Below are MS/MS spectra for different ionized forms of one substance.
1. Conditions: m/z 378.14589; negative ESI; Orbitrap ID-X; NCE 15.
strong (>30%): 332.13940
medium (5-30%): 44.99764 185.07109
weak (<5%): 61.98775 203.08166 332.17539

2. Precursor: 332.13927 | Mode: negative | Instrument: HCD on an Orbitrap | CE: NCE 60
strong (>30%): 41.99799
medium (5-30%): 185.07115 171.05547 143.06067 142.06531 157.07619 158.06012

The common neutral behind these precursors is 333.1477 from 378.14589 as [M+HCOO]-, 333.1465 from 332.13927 as [M-H]-.
Question: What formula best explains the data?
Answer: C20H19N3O2
Question: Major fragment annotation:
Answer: from the [M-H]- precursor, 185.07115 C11H9N2O-; 171.05547 C10H7N2O-; 143.06067 C9H7N2-; 142.06531 C10H8N-; 41.99799 CNO-
Question: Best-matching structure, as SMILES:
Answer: CC(NC(=O)Cn1cnc(-c2ccccc2)cc1=O)c1ccccc1
